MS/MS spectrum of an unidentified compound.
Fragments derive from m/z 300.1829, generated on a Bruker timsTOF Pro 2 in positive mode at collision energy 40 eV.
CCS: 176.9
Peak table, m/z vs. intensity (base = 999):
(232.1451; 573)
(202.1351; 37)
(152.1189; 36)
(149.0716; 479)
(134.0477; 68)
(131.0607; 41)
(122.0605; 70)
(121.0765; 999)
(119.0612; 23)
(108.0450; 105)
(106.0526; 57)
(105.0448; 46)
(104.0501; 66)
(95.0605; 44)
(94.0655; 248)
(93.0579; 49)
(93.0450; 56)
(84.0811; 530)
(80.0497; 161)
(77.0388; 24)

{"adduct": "[M+H]+", "neutral_mass": "299.1746", "formula": "C16H21N5O", "groups": "amide, pyrrolidine, pyrazole", "smiles": "Cn1cc(C2CC2C(=O)N2CCCC2Cn2cccn2)cn1"}
